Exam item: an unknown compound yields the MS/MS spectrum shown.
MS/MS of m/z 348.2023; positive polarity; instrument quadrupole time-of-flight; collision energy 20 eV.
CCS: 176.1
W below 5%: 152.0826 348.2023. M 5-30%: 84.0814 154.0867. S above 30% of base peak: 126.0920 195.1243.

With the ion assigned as [M+H]+, the free molecule has mass 348.2023 - 1.0073 = 347.1950.
10 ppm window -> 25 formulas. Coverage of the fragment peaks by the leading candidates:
C16H29NO7 +1.8 ppm, 100%
C17H25N5O3 -2.1 ppm, 100%
C13H29N7S2 +7.0 ppm, 100%
Product-ion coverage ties C17H25N5O3 with C16H29NO7; formula assigned as C17H25N5O3 (-2.1 ppm, RDBE 8).
Here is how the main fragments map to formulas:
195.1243 C9H15N4O+, loss of C8H11NO2
154.0867 C8H12NO2+, loss of C9H14N4O
152.0826 C7H10N3O+, loss of C10H16N2O2
126.0920 C7H12NO+, loss of C10H14N4O2
84.0814 C5H10N+, loss of C12H16N4O3
These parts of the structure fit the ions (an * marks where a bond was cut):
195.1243 *N1CCN(c2nccc(OC)n2)CC1
154.0867 *C(=O)C(C)(NC(C)=O)C1CC1
126.0920 *C(C)(NC(C)=O)C1CC1
84.0814 *NC(*)(C)C1CC1
The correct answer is N-{2-cyclopropyl-1-[4-(4-methoxypyrimidin-2-yl)piperazin-1-yl]-1-oxopropan-2-yl}acetamide, C17H25N5O3, SMILES COc1ccnc(N2CCN(C(=O)C(C)(NC(C)=O)C3CC3)CC2)n1.
